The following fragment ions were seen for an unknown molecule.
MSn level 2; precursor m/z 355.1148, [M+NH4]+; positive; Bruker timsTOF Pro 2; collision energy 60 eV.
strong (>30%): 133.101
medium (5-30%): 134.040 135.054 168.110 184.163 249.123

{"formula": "C16H19NO3S2", "smiles": "Cc1cc(C)c(CNC(=O)c2sccc2S(C)(=O)=O)c(C)c1"}
